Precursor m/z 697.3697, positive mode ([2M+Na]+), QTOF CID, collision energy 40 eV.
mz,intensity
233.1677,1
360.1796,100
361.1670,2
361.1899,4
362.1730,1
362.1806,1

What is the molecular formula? C19H23N5O
Structure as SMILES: NC12CCC(CNc3nc(-c4ccccn4)nc4c3CCC4)(C1)OC2
